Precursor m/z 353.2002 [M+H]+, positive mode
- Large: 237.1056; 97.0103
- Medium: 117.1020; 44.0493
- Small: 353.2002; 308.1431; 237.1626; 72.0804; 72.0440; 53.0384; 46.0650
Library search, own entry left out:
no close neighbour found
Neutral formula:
C17H28N4O2S
Key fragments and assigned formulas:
237.1056 C12H17N2OS+, 117.1020 C5H13N2O+, 97.0103 C5H5S+, 44.0493 C2H6N+
Please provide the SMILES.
N(CC1CCN(Cc2cccs2)CC1)C(=O)NC(C)C(=O)N(C)C
Instrument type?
Orbitrap ID-X
Collision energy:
merged NCE 15/20/30/60
